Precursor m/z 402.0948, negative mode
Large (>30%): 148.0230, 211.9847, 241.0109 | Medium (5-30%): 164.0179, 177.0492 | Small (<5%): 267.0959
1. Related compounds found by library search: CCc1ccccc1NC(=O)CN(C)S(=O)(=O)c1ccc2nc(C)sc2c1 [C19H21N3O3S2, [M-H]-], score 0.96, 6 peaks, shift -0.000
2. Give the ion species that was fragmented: [M-H]-
3. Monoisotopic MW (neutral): 403.1024
4. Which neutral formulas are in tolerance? C11H22F4NO8P (+0.4 ppm), C19H21N3O3S2 (-0.9 ppm), C17H22ClNO8 (-3.3 ppm), C10H20Cl2FN9O3 (-7.3 ppm), C19H21ClF3NOS (+9.0 ppm); 174 CHNOPSFCl formulas within 10 ppm
5. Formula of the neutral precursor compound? C19H21N3O3S2
6. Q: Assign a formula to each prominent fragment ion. 241.0109 C9H9N2O2S2-; 211.9847 C8H6NO2S2-; 148.0230 C8H6NS-
7. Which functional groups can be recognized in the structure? amide; sulfonamide; benzene ring; thiazole
8. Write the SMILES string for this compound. Cc1ccc(C)c(NC(=O)CN(C)S(=O)(=O)c2ccc3nc(C)sc3c2)c1
9. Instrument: Bruker timsTOF Pro 2
10. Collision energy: 40 eV
11. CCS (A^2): 201.0
